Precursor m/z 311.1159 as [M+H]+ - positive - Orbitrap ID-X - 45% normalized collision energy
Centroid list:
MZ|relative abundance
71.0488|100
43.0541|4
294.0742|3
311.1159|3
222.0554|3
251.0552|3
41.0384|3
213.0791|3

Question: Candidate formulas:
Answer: C15H19ClN2O3 (+0.7 ppm), C8H19ClN8OS (-1.6 ppm), C13H18N4O3S (-4.3 ppm), C13H23FO3S2 (+4.4 ppm); 22 CHNOPSFCl formulas within 5 ppm
Question: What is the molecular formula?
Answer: C15H19ClN2O3
Question: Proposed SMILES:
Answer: O=C(Nc1ccc(Cl)cc1N1CCOCC1)C1CCCO1
